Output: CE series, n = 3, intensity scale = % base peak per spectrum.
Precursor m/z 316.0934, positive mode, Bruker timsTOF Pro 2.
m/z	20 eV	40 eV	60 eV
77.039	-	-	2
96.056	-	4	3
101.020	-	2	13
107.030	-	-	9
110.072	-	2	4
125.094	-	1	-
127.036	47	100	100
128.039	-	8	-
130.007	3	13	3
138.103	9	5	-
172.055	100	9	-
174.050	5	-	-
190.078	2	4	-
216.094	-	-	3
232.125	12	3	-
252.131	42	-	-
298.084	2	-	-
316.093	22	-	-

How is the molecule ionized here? [M+H]+
Which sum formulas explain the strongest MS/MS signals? 130.007 C3H4N3OS+; 127.036 C7H5F2+
What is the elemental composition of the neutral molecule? C13H15F2N3O2S
Candidate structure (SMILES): CC(C)c1cc(NS(=O)(=O)Cc2ccc(F)cc2F)[nH]n1
What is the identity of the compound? 1-(2,4-difluorophenyl)-N-[3-(propan-2-yl)-1H-pyrazol-5-yl]methanesulfonamide
